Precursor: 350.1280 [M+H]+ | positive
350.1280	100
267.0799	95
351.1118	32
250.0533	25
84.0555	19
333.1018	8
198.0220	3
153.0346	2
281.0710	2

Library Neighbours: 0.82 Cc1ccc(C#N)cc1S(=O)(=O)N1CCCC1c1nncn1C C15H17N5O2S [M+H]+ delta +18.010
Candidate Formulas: C15H19N5O3S (-0.4 ppm), C14H27Cl2F2NS (-0.6 ppm), C10H20ClN9OS (+2.1 ppm), C8H25ClN7O2PS (-2.7 ppm), C9H25Cl2N7OS (-3.2 ppm); 39 CHNOPSFCl formulas within 5 ppm
Formula: C15H19N5O3S
Fragments: 333.1018 C15H17N4O3S+, 267.0799 C12H15N2O3S+, 250.0533 C12H12NO3S+, 84.0555 C3H6N3+
Neutral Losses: H3N (ammonia) to 333.1018
Smiles: Cc1ccc(S(=O)(=O)N2CCCC2c2nncn2C)cc1C(N)=O
Instrument: Orbitrap ID-X
Collision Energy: 20% (normalized)
